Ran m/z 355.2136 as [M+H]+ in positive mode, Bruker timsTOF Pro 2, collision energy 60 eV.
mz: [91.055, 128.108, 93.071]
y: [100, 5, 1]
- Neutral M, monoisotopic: 354.2056
- State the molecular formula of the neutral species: C20H26N4O2
- Any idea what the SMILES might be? O=C(NCCc1nccn1Cc1ccccc1)N1C2CCC1CC(O)C2
- Compound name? N-[2-(1-benzyl-1H-imidazol-2-yl)ethyl]-3-hydroxy-8-azabicyclo[3.2.1]octane-8-carboxamide
